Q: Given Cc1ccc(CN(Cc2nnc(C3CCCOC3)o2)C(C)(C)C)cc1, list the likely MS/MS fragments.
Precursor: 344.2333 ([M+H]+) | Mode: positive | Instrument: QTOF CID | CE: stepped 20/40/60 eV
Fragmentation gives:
105.071 100
190.160 25
288.171 21
134.097 12
259.145 11
155.082 7
77.040 4
79.055 4
103.055 4
344.234 2
Ion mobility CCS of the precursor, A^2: 184.4
